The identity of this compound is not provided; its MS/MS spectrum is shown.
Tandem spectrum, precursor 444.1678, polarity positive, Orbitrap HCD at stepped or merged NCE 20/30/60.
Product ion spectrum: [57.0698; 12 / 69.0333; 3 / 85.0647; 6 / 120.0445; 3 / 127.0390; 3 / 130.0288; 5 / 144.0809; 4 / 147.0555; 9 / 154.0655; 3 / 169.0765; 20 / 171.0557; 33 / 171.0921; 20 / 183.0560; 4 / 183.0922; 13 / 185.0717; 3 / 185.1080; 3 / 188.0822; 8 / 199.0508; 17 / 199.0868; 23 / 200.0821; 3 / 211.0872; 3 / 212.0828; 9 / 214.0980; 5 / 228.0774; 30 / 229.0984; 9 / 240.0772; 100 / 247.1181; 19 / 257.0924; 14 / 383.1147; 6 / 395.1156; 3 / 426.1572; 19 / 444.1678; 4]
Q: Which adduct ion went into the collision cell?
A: [M+H]+
Q: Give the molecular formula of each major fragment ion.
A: 240.0772 C13H10N3O2+, 228.0774 C12H10N3O2+, 199.0868 C12H11N2O+, 171.0557 C10H7N2O+, 169.0765 C11H9N2+
Q: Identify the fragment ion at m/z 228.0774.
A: C12H10N3O2+
Q: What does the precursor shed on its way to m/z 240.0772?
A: C11H12N2O2
Q: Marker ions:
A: 57.0698 = butyl cation
Q: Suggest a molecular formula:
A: C24H21N5O4
Q: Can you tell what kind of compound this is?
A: Diazanaphthalenes / Benzodiazines
Q: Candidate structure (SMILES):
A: CC1NC2N(C1=O)c1ccccc1C21CC2C(=O)N(C)C(O1)c1nc3ccccc3c(=O)n12
Q: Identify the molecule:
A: Cottoquinazoline F
